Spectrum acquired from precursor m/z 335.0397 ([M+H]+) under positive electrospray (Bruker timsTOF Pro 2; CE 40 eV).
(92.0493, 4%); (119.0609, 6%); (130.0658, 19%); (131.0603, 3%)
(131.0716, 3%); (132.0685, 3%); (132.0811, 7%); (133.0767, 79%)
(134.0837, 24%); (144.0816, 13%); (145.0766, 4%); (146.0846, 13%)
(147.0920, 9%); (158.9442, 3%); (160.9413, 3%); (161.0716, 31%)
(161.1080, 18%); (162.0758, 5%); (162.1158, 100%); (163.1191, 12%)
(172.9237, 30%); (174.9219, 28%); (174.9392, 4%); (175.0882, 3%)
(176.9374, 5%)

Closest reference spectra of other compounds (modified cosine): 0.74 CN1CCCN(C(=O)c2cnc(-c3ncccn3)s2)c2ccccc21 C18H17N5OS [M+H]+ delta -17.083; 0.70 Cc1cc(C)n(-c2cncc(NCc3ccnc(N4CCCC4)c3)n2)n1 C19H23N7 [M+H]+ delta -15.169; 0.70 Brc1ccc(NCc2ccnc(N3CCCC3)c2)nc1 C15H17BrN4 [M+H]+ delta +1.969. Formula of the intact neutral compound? C15H15BrN2O2. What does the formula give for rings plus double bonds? 9. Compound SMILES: CN1CCCN(C(=O)c2occc2Br)c2ccccc21.
